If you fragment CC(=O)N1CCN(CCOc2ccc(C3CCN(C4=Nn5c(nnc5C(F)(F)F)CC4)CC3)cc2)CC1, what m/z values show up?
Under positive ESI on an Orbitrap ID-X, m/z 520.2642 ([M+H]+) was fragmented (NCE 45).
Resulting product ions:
56.0495: 9 | 58.0651: 3 | 70.0651: 9 | 84.0682: 6 | 84.0807: 6 | 86.0600: 11 | 97.0760: 4 | 99.0916: 9 | 111.0917: 5 | 112.0757: 49 | 113.1073: 95 | 141.1024: 25 | 153.1023: 3 | 155.1180: 100 | 191.0541: 4 | 233.1655: 5 | 288.2079: 5 | 315.2188: 10 | 418.2356: 5 | 478.2542: 22
